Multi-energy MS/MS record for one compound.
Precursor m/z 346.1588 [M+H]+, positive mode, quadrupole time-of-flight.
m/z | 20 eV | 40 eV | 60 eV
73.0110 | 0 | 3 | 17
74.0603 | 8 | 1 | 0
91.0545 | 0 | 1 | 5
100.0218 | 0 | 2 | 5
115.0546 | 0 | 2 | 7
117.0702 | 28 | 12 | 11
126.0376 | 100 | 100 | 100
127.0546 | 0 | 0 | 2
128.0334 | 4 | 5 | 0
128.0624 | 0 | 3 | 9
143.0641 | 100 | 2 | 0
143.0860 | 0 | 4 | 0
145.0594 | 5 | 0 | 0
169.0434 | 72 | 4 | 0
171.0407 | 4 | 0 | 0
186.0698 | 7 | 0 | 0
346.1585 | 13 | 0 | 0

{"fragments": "169.0434 C7H9N2OS+, 143.0641 C6H11N2S+, 126.0376 C6H8NS+, 117.0702 C9H9+", "formula": "C18H23N3O2S", "smiles": "Cc1csc(C(C)NC(=O)NC2CCOC(c3ccccc3)C2)n1"}
